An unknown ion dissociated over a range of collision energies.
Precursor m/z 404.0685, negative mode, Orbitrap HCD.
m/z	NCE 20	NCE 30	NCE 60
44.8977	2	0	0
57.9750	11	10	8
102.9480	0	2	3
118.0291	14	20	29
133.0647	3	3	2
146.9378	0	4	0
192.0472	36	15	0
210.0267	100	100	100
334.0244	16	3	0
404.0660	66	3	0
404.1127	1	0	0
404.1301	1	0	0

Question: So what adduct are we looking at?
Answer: [M-H]-
Question: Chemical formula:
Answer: C19H14F3N3O2S
Question: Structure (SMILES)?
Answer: CC1(C)C(=O)N(c2ccc(C#N)c(C(F)(F)F)c2)C(=S)N1c1ccc(O)cc1
